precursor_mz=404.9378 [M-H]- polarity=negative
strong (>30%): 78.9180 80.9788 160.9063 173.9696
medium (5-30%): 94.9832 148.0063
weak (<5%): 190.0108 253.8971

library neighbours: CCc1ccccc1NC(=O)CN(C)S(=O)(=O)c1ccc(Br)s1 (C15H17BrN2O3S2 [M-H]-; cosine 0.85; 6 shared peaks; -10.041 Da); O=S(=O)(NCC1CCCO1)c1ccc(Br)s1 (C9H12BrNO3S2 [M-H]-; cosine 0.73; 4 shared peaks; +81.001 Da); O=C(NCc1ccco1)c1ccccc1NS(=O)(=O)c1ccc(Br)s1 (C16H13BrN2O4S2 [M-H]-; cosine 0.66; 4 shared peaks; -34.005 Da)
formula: C13H12BrFN2O3S2
precursor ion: C13H11BrFN2O3S2-
diagnostic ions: 78.9180 = bromide
smiles: O=S(=O)(c1ccc(Br)s1)N(C)CC(=O)Nc1cccc(F)c1
instrument: Bruker timsTOF Pro 2
collision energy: 60 eV
ccs: 174.9
